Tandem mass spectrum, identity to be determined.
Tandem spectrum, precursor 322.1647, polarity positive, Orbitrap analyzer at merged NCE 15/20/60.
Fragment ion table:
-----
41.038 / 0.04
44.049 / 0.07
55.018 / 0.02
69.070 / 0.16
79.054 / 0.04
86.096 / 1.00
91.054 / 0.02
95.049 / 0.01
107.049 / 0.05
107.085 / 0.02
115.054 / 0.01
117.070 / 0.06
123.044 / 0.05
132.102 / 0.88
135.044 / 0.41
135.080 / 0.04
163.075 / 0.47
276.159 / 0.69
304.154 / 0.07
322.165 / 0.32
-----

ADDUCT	[M+H]+
FORMULA	C17H23NO5
SMILES	CCC(C)C(NC(=O)Cc1ccc2c(c1)OCCCO2)C(=O)O
